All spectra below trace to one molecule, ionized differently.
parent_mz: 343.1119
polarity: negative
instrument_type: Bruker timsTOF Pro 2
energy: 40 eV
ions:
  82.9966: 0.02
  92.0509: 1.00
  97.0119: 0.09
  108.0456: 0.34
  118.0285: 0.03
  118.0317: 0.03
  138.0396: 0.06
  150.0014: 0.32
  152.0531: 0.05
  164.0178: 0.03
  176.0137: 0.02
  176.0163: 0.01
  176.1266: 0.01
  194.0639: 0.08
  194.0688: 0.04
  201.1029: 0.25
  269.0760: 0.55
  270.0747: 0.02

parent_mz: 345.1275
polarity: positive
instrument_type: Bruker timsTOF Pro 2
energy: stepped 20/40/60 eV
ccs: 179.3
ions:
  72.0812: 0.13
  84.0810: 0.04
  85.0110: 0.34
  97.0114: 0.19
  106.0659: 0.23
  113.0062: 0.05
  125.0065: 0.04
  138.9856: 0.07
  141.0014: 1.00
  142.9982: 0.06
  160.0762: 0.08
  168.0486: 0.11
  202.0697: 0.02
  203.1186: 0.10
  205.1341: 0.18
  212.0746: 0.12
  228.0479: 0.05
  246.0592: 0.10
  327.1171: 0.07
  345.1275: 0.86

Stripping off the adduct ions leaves 344.1192 from 343.1119 as [M-H]-, 344.1202 from 345.1275 as [M+H]+.
{"formula": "C18H20N2O3S", "fragments": "from the [M-H]- precursor, 269.0760 C15H13N2OS-; 201.1029 C12H13N2O-; 150.0014 C7H4NOS-; 108.0456 C6H6NO-; 92.0509 C6H6N-", "name": "3-{[ethyl(2-oxo-1-phenylpyrrolidin-3-yl)amino]methyl}thiophene-2-carboxylic acid", "smiles": "CCN(Cc1ccsc1C(=O)O)C1CCN(c2ccccc2)C1=O"}
